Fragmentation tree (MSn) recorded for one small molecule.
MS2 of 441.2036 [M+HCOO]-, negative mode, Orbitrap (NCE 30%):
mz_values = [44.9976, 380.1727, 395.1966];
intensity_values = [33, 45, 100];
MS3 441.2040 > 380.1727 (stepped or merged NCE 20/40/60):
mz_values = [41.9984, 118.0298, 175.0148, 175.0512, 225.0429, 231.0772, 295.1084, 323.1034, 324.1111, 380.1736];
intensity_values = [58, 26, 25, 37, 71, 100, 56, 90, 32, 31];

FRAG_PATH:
C24H29N2O6- -(C2H5O2)-> C22H24N2O4-
{"formula": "C23H28N2O4", "smiles": "CCCCOc1ccc(C(=O)Nc2ccc(OC)c(N3CCCCC3=O)c2)cc1"}
